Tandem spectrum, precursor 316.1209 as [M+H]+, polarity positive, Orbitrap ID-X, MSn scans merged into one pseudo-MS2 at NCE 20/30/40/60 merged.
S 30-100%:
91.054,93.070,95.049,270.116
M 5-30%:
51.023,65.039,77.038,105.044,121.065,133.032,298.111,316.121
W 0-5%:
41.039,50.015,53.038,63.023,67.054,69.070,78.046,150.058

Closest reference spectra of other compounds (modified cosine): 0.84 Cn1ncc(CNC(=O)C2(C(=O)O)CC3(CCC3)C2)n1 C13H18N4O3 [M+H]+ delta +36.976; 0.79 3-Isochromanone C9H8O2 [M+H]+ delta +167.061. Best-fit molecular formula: C14H21NO5S. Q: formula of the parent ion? C14H22NO5S+. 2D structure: O=C(O)C1(C(=O)NCC2CCS(=O)(=O)C2)CC2(CCC2)C1.
